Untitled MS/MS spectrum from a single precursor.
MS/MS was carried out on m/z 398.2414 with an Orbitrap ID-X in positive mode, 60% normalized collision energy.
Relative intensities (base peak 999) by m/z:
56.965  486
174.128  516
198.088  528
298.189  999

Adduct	[M+Na]+
Formula	C21H33N3O3
Smiles	CN(C)N(C)C(=O)C1(Cc2ccccc2)CCCN(C(=O)OC(C)(C)C)C1
